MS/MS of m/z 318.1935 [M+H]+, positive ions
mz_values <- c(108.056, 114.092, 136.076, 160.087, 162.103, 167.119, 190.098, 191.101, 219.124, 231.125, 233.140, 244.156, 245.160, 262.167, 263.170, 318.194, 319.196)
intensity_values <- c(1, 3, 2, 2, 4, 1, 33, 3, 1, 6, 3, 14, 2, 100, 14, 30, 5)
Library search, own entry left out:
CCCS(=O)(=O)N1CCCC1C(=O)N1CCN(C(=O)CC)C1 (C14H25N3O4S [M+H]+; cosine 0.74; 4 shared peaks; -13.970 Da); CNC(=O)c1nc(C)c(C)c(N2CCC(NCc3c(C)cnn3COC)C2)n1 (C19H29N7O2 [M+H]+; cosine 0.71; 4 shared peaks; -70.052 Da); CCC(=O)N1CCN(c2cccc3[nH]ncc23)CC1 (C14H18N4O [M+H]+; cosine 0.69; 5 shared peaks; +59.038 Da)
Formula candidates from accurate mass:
C11H26F3N5S (+0.4 ppm), C16H23N5O2 (+3.3 ppm), C11H21F2N9 (-8.1 ppm); 16 CHNOPSFCl formulas within 10 ppm
Molecular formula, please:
C16H23N5O2
Compound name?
1-{3-[1-(pyrazin-2-yl)piperidine-4-carbonyl]imidazolidin-1-yl}propan-1-one
Suggested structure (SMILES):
c1cnc(N2CCC(C(=O)N3CCN(C(=O)CC)C3)CC2)cn1
Instrument:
Bruker timsTOF Pro 2
Collision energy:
20 eV
Collision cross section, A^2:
177.5
